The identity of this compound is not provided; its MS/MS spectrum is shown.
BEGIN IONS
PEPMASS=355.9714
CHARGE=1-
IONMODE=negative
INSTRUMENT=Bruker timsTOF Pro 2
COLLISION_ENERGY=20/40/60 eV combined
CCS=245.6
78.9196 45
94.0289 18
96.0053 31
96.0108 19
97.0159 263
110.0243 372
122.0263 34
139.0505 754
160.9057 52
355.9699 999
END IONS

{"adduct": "[M-H]-", "formula": "C12H12BrN3O3S", "smiles": "O=C1NC(=O)C2CN(C(=O)NCc3sccc3Br)CC12"}
